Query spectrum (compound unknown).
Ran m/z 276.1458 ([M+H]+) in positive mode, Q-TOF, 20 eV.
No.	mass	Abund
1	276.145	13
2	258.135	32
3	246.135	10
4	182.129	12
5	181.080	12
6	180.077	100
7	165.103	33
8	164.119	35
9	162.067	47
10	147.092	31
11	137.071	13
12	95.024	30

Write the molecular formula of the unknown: C13H17N5O2. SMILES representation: Cc1nn(C)cc1C1OCCC1NC(=O)c1cc[nH]n1.
